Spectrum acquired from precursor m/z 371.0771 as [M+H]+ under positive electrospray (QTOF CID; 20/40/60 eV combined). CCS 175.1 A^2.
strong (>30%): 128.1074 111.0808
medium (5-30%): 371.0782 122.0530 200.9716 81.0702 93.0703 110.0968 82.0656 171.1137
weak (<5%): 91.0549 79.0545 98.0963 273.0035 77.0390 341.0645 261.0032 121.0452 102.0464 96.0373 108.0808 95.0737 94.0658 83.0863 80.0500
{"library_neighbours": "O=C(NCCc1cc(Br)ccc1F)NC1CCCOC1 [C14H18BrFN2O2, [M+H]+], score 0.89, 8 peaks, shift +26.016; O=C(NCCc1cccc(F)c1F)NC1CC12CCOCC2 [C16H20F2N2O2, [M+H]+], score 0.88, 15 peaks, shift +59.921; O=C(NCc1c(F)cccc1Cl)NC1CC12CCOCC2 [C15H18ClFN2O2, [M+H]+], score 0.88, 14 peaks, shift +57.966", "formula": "C16H20BrFN2O2", "precursor_ion": "C16H21BrFN2O2+", "fragments": "200.9716 C8H7BrF+, 128.1074 C7H14NO+, 122.0530 C8H7F+, 111.0808 C7H11O+, 110.0968 C7H12N+, 93.0703 C7H9+, 82.0656 C5H8N+, 81.0702 C6H9+", "smiles": "CC(NC(=O)NC1CC12CCOCC2)c1ccc(Br)cc1F"}
